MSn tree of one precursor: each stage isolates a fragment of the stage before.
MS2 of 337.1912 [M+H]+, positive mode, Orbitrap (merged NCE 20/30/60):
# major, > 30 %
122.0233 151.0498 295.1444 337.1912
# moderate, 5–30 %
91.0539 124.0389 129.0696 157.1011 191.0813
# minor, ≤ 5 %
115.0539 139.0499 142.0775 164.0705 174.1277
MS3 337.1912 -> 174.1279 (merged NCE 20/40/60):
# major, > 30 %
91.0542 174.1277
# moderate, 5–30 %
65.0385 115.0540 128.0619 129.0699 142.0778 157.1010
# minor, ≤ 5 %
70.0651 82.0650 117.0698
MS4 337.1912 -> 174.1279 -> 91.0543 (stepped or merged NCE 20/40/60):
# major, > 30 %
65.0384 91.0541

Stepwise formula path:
C21H25N2O2+ -(C9H9NO2)-> C12H16N+ -(C5H9N)-> C7H7+
{"formula": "C21H24N2O2", "smiles": "CC(C)Oc1ccc(C(=O)N2CC3(CC(c4ccccc4)C3)C2)cn1", "name": "6-phenyl-2-[6-(propan-2-yloxy)pyridine-3-carbonyl]-2-azaspiro[3.3]heptane"}
